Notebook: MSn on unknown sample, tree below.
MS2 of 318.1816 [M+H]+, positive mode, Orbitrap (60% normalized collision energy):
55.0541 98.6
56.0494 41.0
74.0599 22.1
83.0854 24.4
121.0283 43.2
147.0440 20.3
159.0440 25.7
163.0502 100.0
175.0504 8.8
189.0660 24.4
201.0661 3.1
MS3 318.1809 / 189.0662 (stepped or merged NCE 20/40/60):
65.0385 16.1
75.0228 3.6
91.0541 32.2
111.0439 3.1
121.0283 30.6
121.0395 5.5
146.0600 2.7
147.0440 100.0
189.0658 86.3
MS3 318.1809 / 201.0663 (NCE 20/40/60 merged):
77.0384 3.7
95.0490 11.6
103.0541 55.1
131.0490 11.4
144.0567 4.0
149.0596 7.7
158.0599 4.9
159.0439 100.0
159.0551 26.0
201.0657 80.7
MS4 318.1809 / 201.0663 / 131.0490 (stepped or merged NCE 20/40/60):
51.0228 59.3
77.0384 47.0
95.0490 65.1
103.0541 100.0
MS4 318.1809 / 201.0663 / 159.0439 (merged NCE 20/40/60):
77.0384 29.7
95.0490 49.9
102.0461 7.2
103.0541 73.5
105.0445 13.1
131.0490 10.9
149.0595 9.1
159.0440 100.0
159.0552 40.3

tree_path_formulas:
C17H24N3O3+, minus C7H15NO gives C10H9N2O2+
C17H24N3O3+, minus C6H15NO gives C11H9N2O2+, minus C2H2N2O gives C9H7O+
C17H24N3O3+, minus C6H15NO gives C11H9N2O2+, minus CH2N2 gives C10H7O2+
What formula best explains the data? C17H23N3O3
What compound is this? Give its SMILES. OC(CNC1CCCCC1)COc1ccc(-c2nnco2)cc1
